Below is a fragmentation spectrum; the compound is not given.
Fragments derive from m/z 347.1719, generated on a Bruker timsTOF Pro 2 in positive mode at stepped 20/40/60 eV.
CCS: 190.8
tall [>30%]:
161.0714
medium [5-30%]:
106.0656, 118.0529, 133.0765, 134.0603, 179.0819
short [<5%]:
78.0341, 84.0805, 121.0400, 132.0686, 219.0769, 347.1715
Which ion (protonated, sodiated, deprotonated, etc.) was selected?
[M+H]+
Molecular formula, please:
C17H22N4O4
Proposed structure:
O=C(COC(=O)c1ccc(NC2CC2)nc1)NC1CCCCNC1=O
